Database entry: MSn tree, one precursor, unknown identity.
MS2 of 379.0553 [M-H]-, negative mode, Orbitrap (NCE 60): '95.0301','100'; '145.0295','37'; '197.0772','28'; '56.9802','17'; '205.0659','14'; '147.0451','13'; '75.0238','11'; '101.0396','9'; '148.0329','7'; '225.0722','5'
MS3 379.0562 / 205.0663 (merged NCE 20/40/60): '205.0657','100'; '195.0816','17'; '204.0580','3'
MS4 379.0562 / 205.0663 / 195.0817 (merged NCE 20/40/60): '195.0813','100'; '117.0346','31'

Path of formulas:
C20H12FN2O3S-, minus C5H3FN2O2S gives C15H9O-
1. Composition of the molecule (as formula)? C20H13FN2O3S
2. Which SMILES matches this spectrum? O=C1C(=O)N(c2nccs2)C(c2ccccc2F)C1=C(O)c1ccccc1
